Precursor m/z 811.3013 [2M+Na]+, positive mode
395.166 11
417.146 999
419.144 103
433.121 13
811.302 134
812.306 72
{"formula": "C19H26N2O5S", "instrument": "Bruker timsTOF Pro 2", "collision_energy": "20 eV", "ccs": "268.1"}
